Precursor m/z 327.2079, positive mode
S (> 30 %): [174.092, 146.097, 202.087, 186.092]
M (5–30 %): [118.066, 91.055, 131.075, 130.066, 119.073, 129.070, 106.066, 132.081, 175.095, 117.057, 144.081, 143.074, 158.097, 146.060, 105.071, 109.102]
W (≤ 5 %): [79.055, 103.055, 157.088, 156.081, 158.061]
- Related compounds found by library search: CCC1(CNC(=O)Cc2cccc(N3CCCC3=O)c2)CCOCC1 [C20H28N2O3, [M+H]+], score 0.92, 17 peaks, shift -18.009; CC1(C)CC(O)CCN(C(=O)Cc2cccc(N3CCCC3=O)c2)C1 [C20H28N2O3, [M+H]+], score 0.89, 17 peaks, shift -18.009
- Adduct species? [M+H-H2O]+
- Give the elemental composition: C20H28N2O3
- Marker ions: 91.055 = benzyl/tropylium
- SMILES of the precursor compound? CC1(C)CCCC1(O)CNC(=O)Cc1cccc(N2CCCC2=O)c1
- Instrument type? Bruker timsTOF Pro 2
- CE: 60 eV
- Collision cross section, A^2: 179.1
